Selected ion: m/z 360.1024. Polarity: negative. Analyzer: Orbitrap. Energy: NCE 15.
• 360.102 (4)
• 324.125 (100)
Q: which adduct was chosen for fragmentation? [M+Cl]-. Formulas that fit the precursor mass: C20H15N5 (+0.8 ppm), C16H20FNO5 (+1.4 ppm), C9H17F6N5O (-2.2 ppm); 21 CHNOPSFCl formulas within 5 ppm. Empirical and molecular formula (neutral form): C20H15N5. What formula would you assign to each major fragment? 324.125 C20H14N5-. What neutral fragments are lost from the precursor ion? ClH (hydrogen chloride) to 324.125. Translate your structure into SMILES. c12ccccc1[nH]c(-c1cccc(Nc3nc4ccccc4[nH]3)c1)n2.
